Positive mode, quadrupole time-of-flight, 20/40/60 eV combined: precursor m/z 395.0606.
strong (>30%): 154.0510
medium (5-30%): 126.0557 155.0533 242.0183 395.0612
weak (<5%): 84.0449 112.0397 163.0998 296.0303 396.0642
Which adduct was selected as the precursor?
[M+H]+
What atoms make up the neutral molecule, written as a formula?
C17H19BrN2O4
Precursor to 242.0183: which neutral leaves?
C7H7NO3
Deduced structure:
CC1(C)CN(C(=O)CCN2C(=O)CCC2=O)c2ccc(Br)cc2O1
